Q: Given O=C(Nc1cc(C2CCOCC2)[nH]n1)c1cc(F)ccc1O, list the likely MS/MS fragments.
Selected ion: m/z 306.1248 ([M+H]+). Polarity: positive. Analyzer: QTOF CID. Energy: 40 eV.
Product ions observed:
168.114 | 100 (C8H14N3O+)
150.103 | 50 (C8H12N3+)
288.115 | 41 (C15H15FN3O2+)
138.103 | 29 (C7H12N3+)
139.019 | 24 (C7H4FO2+)
96.056 | 15 (C4H6N3+)
110.072 | 12 (C5H8N3+)
133.077 | 9 (C8H9N2+)
96.081 | 7
122.071 | 5 (C6H8N3+)
123.092 | 5
84.056 | 4 (C3H6N3+)
106.066 | 4 (C7H8N+)
111.025 | 3 (C6H4FO+)
270.105 | 3 (C15H13FN3O+)
135.080 | 2
CCS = 172.2
